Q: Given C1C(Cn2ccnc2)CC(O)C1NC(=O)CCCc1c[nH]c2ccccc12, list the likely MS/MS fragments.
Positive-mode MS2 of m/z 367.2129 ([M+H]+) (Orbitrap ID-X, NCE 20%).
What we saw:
69.0446 / 5, 96.0805 / 8, 182.1286 / 7, 186.0912 / 14, 299.1755 / 23, 367.2121 / 100
